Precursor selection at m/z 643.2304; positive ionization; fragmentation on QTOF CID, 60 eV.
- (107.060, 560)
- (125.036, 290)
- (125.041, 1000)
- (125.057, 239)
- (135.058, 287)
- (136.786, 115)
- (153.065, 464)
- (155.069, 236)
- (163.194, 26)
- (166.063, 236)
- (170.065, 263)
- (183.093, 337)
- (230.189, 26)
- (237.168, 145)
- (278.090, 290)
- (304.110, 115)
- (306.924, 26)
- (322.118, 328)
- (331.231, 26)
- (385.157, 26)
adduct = [2M+H]+
formula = C15H16FN3O4
fragments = 304.110 C15H15FN3O3+; 153.065 C7H9N2O2+; 107.060 C6H7N2+
groups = amide, benzene ring, pyrazole, aryl fluoride
smiles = O=C(COc1ccccc1F)NC1COCC1Oc1cn[nH]c1
